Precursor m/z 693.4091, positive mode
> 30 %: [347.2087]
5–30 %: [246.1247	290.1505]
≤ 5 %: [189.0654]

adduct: [2M+H]+
formula: C18H26N4O3
fragments: 347.2087 C18H27N4O3+, 290.1505 C15H20N3O3+, 246.1247 C13H16N3O2+
name: (5S,6S)-1-cyclopropyl-6-(1-methyl-1H-imidazol-2-yl)-5-(1,2-oxazepane-2-carbonyl)piperidin-2-one
smiles: C1CC(=O)N(C2CC2)C(c2nccn2C)C1C(=O)N1CCCCCO1
instrument: Bruker timsTOF Pro 2
collision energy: 40 eV
ccs: 252.8
